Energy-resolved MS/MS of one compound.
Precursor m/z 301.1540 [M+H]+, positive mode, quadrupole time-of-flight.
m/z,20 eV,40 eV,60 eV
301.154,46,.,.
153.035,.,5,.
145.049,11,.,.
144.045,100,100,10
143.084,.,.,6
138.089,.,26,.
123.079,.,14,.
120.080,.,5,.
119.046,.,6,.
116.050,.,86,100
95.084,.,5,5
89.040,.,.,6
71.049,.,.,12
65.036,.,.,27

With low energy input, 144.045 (C9H6NO+) is the prominent product ion; with high energy input, 116.050 (C8H6N+) is.
FRAGMENTS: 144.045 C9H6NO+, 123.079 C8H11O+, 116.050 C8H6N+, 71.049 C4H7O+
FORMULA: C17H20N2O3
SMILES: O=C(O)CCC1CCCN(C(=O)c2cccc3[nH]ccc23)C1
